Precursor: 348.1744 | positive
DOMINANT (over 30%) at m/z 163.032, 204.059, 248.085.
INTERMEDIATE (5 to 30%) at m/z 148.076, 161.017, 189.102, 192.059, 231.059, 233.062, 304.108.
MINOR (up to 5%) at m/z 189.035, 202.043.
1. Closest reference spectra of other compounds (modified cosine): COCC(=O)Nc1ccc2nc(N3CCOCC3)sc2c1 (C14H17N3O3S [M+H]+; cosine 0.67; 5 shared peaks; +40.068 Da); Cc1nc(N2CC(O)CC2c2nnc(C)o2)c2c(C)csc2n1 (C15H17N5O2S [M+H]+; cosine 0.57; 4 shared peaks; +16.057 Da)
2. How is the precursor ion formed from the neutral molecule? [M+H]+
3. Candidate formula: C18H25N3O2S
4. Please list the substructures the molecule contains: nitrile; thioether; pyridine; morpholine
5. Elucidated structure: CC(C)Sc1nc(N2CCOCC2)c2c(c1C#N)CC(C)(C)OC2
6. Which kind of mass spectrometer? Orbitrap ID-X
7. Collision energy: 60% (normalized)
